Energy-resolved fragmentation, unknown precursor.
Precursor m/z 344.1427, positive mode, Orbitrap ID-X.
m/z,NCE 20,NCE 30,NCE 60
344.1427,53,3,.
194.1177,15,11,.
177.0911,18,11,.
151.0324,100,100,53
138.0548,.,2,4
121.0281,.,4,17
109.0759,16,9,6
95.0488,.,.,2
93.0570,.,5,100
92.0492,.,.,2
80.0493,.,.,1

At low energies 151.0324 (C7H7N2S+) dominates the spectrum; 93.0570 (C6H7N+) does so at high energies.
Precursor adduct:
[M+H]+
Can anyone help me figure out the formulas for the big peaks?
194.1177 C11H16NO2+; 177.0911 C11H13O2+; 151.0324 C7H7N2S+; 121.0281 C7H5O2+; 109.0759 C6H9N2+; 93.0570 C6H7N+
Based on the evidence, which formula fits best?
C18H21N3O2S
Structure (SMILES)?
CC(C)COc1ccc(C(=O)NC(=S)NCc2cccnc2)cc1
What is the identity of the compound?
N-(4-isobutoxybenzoyl)-N'-(3-pyridinylmethyl)thiourea
